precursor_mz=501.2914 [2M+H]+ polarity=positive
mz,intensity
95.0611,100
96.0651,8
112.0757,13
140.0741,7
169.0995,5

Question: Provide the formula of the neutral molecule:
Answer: C12H18N4O2
Question: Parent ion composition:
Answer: C24H37N8O4+
Question: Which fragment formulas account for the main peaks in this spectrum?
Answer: 112.0757 C6H10NO+, 95.0611 C5H7N2+
Question: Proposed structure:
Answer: Cc1n[nH]cc1CNC(=O)C1(C)CCCNC1=O
Question: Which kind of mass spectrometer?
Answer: Bruker timsTOF Pro 2
Question: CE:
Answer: 60 eV
Question: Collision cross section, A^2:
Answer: 217.4
